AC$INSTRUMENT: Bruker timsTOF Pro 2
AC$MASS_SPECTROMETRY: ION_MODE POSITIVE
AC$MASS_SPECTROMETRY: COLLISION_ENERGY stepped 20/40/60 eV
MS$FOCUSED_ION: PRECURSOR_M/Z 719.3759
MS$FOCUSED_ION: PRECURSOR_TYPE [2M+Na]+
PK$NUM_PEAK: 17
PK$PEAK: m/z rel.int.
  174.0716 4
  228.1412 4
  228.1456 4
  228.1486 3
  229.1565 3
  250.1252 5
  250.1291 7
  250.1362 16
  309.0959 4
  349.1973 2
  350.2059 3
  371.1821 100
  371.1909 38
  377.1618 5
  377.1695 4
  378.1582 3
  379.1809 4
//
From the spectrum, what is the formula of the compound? C21H24N4O. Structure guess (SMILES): c1ccccc1CCn1cnc2c1CCN(C(=O)c1[nH]c(C)cc1C)C2.
